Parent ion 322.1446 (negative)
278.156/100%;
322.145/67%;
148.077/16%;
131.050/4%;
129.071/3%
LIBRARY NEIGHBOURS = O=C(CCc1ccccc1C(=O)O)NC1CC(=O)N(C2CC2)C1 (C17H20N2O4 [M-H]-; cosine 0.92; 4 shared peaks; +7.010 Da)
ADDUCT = [M-H]-
CANDIDATE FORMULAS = C20H21NO3 (-0.8 ppm), C14H22N5O2P (+2.4 ppm), C15H21F4NO2 (+3.2 ppm); 33 CHNOPSFCl formulas within 10 ppm
FORMULA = C20H21NO3
FRAGMENTS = 278.156 C19H20NO-; 148.077 C9H10NO-; 131.050 C9H7O-
SMILES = c1(C(=O)O)ccccc1CCC(=O)NC1c2ccccc2CC1C
INSTRUMENT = Bruker timsTOF Pro 2
COLLISION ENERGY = 20 eV
CCS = 177.4
